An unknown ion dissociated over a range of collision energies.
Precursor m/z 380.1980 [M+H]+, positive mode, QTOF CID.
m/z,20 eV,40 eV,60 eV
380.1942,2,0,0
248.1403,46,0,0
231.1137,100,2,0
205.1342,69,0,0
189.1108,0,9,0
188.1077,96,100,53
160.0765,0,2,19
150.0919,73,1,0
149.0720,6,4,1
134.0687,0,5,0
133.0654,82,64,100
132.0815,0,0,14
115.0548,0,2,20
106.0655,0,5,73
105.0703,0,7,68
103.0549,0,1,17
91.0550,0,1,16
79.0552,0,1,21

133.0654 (C9H9O+) becomes the base peak at high energy, while 231.1137 (C13H15N2O2+) holds that role at low energy.
- Assigned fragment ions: 248.1403 C13H18N3O2+; 231.1137 C13H15N2O2+; 205.1342 C12H17N2O+; 188.1077 C12H14NO+; 160.0765 C10H10NO+; 150.0919 C9H12NO+; 133.0654 C9H9O+; 132.0815 C9H10N+
- Which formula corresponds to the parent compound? C22H25N3O3
- Annotation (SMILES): O=C(NCc1cccc(NC(=O)C2CCC2)c1)NC1c2ccccc2CC1O
